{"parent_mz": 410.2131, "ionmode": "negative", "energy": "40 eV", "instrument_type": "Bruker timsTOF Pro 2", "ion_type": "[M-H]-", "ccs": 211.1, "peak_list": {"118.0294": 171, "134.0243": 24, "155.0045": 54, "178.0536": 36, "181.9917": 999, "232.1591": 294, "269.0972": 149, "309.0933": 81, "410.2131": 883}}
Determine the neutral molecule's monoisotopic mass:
411.2192
Which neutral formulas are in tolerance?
C16H32F2N5O3P (-1.7 ppm), C20H33N3O4S (+2.9 ppm), C19H36Cl2FN3O (-3.8 ppm), C13H27F6N7O (+5.5 ppm), C22H34FNO3S (-9.6 ppm); 69 CHNOPSFCl formulas within 10 ppm
From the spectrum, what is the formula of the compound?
C20H33N3O4S
Looking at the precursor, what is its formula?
C20H32N3O4S-
Identify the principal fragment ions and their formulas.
309.0933 C14H17N2O4S-; 181.9917 C7H4NO3S-; 178.0536 C6H12NO3S-; 155.0045 C6H5NO2S-; 118.0294 C7H4NO-
Structural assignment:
CCCN(CCC)CC(=O)Nc1ccc(S(=O)(=O)N2CC(C)OC(C)C2)cc1
Identified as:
N-{4-[(2,6-dimethylmorpholin-4-yl)sulfonyl]phenyl}-2-(dipropylamino)acetamide
